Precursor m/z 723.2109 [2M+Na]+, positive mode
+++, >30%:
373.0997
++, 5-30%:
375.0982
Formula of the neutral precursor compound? C17H19FN2O3S. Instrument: Bruker timsTOF Pro 2. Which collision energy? 20/40/60 eV combined. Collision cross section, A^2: 252.6.
